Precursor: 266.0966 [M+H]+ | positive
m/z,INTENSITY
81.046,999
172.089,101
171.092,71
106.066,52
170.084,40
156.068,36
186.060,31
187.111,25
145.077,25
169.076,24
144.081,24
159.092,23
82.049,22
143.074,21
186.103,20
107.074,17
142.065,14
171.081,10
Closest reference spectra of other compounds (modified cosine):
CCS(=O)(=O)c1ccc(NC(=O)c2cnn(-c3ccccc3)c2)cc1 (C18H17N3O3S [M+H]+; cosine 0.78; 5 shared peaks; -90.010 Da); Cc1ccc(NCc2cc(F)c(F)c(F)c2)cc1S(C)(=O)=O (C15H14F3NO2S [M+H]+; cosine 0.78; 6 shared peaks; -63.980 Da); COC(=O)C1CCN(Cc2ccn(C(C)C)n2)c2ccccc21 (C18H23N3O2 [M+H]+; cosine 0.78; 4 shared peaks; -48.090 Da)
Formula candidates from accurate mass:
C12H15N3O2S (+3.1 ppm), C8H15N3O7 (-6.3 ppm), C9H13F2N3O4 (+7.2 ppm); 24 CHNOPSFCl formulas within 10 ppm
Neutral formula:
C12H15N3O2S
Fragment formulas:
186.060 C8H12NO2S+, 171.092 C11H11N2+, 170.084 C11H10N2+, 156.068 C10H8N2+, 106.066 C7H8N+, 81.046 C4H5N2+
Functional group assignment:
sulfone, aniline nitrogen, benzene ring, pyrazole
Enter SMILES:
c1c(NCc2cc[nH]n2)ccc(C)c1S(C)(=O)=O
Instrument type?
Bruker timsTOF Pro 2
Energy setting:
40 eV
